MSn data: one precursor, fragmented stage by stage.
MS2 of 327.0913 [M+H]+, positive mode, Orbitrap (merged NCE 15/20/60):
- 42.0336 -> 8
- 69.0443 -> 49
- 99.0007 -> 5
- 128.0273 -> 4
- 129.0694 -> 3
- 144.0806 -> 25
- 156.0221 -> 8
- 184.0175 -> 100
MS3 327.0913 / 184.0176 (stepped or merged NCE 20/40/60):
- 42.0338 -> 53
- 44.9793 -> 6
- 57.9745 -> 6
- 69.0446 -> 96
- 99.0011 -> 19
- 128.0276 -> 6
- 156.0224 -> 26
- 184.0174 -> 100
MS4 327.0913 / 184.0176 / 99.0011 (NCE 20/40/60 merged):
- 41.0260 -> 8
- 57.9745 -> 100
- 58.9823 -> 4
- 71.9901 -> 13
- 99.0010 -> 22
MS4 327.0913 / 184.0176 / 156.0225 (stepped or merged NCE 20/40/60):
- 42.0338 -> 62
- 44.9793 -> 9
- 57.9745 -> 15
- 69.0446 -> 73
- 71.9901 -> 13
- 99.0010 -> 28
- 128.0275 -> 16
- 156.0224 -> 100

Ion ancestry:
C16H15N4O2S+, minus C10H9N gives C6H6N3O2S+, minus CO gives C5H6N3OS+
- Which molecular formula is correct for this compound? C16H14N4O2S
- Structure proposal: Cc1n[nH]c(SCC(=O)Nc2ccc3ccccc3c2)nc1=O
